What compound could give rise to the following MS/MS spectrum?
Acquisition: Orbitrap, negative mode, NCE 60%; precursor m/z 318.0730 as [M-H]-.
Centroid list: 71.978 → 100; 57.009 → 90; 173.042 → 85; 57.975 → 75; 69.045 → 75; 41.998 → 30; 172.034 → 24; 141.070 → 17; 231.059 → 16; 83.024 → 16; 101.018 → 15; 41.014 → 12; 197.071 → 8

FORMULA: C15H17N3OS2
SMILES: CCNC(=S)NNC(=O)c1csc(C)c1-c1ccccc1
